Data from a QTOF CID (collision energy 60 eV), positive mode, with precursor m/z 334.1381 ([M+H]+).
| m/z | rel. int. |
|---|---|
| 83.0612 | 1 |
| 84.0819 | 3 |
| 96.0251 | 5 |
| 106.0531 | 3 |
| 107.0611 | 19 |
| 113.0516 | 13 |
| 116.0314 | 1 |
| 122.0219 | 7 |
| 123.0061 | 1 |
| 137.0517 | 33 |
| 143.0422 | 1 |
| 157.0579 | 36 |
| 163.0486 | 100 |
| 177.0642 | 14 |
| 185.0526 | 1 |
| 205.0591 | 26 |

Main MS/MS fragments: 205.0591 C8H8F3N2O+; 177.0642 C7H8F3N2+; 163.0486 C6H6F3N2+. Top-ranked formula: C14H18F3N3O3. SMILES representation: Cn1ccnc1C(CC(=O)N1CCCCC1C(=O)O)C(F)(F)F. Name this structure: 1-[4,4,4-trifluoro-3-(1-methyl-1H-imidazol-2-yl)butanoyl]piperidine-2-carboxylic acid.
